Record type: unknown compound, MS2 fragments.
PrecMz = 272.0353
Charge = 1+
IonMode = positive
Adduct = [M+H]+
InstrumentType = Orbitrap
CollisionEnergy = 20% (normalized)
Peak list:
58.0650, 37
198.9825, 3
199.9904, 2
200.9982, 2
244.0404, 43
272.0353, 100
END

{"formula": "C11H11Cl2N3O", "class": "Amino acids, peptides, and analogues", "name": "(Rac)-WAY-161503", "smiles": "O=C1Nc2cc(Cl)c(Cl)cc2N2CCNCC12"}
